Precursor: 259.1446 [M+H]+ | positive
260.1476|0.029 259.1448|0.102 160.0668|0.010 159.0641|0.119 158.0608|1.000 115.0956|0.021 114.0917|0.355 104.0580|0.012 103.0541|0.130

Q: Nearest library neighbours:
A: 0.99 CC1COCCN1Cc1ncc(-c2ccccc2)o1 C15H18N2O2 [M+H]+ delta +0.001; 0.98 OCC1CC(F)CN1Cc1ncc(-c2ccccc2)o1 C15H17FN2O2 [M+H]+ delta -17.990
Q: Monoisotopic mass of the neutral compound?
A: 258.1368
Q: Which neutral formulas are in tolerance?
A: C15H18N2O2 (+1.9 ppm), C13H23O3P (-4.5 ppm), C14H23ClO2 (-5.2 ppm), C10H19ClN6 (+5.2 ppm), C9H20F2N2O4 (-6.9 ppm); 13 CHNOPSFCl formulas within 10 ppm
Q: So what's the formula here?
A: C15H18N2O2
Q: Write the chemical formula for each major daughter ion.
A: 158.0608 C10H8NO+, 114.0917 C6H12NO+
Q: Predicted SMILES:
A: o1c(-c2ccccc2)cnc1CN1CCOC(C)C1
Q: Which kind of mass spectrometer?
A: Bruker timsTOF Pro 2
Q: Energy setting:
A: 20 eV
Q: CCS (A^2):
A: 163.4
